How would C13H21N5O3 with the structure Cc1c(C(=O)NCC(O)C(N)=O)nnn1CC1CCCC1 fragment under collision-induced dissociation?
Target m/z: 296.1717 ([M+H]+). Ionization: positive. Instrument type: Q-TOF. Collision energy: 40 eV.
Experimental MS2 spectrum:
{"mz": [192.1139, 136.1123, 124.1125, 123.0661, 110.0355, 83.0857, 81.0703],
 "intensity": [39, 25, 17, 3, 18, 100, 6],
 "annotation": ["C10H14N3O+", "", "", "C5H7N4+", "C4H4N3O+", "C6H11+", "C6H9+"]}
CCS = 173.8
